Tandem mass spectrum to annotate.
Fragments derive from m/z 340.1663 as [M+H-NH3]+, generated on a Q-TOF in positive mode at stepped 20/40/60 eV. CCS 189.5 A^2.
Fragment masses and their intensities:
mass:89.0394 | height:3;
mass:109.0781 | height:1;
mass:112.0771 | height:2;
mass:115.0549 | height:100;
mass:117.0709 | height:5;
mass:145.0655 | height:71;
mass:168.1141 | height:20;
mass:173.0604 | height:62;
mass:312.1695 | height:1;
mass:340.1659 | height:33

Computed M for [M+H-NH3]+: 340.1663 + 16.0193 = 356.1856
Formula: C19H24N4O3, +2.1 ppm, RDBE 10 (one of 49 candidates at 10 ppm).
The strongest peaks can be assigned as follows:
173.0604 C11H9O2+, loss of C8H13N3O
168.1141 C8H14N3O+, loss of C11H8O2
145.0655 C10H9O+, loss of C9H13N3O2
117.0709 C9H9+, loss of C10H13N3O3
115.0549 C9H7+, loss of C10H15N3O3
Cleaved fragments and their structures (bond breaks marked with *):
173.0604 *C(=O)C1(*)CCc2c(OC)cccc21
168.1141 *N1CCC(c2nc(C)no2)CC1
145.0655 *C1(*)CCc2c(OC)cccc21
Spectrum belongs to 4-methoxy-1-[4-(3-methyl-1,2,4-oxadiazol-5-yl)piperidine-1-carbonyl]-2,3-dihydro-1H-inden-1-amine (C19H24N4O3); structure given as COc1cccc2c1CCC2(N)C(=O)N1CCC(c2nc(C)no2)CC1.
